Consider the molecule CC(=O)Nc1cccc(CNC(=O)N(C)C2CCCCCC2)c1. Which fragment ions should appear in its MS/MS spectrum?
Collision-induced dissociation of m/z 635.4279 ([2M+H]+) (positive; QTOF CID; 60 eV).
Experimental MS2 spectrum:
97.102   13, 128.144   30, 148.076   100, 165.103   32, 191.082   9, 222.124   6
CCS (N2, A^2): 251.8
